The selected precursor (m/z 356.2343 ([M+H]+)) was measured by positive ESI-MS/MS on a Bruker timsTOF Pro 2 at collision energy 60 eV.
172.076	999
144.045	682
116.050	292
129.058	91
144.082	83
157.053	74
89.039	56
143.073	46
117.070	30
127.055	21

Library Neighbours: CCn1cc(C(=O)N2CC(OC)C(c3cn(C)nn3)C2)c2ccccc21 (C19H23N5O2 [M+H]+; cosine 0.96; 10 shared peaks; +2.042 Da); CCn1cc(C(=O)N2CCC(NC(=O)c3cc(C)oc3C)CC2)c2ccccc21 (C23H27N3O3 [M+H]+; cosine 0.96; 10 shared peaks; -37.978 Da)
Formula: C21H29N3O2
Fragments: 172.076 C11H10NO+, 144.045 C9H6NO+, 116.050 C8H6N+
Smiles: CCn1cc(C(=O)NC2CCN(CC3CCOC3)CC2)c2ccccc21
